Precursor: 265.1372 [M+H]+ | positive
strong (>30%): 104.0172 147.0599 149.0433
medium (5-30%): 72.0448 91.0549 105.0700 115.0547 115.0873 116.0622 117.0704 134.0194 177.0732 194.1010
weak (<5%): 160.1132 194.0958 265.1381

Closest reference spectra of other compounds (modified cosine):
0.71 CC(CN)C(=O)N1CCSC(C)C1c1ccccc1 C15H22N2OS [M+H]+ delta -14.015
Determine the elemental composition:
C14H20N2OS
State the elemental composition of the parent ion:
C14H21N2OS+
What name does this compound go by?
(2R)-2-amino-1-(2-methyl-3-phenylthiomorpholin-4-yl)propan-1-one
Write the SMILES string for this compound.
CC(N)C(=O)N1CCSC(C)C1c1ccccc1
Which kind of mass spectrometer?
Bruker timsTOF Pro 2
CE:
stepped 20/40/60 eV
CCS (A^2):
161.4
